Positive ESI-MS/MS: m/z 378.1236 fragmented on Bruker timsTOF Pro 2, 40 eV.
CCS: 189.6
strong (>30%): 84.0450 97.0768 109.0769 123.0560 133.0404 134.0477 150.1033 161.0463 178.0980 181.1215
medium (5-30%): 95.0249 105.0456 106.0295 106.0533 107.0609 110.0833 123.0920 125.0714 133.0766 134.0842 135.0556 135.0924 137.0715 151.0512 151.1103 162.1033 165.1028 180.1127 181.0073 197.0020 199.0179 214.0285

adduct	[M+H]+
neutral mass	377.1158
formula	C16H19N5O4S
fragments	133.0404 C7H5N2O+; 123.0560 C6H7N2O+; 84.0450 C4H6NO+
groups	sulfonamide, pyridine, pyrazole
smiles	CCn1cc(C2OCCC2NS(=O)(=O)c2cnc3onc(C)c3c2)cn1
name	N-[(2R,3S)-2-(1-ethyl-1H-pyrazol-4-yl)oxolan-3-yl]-3-methyl-[1,2]oxazolo[5,4-b]pyridine-5-sulfonamide
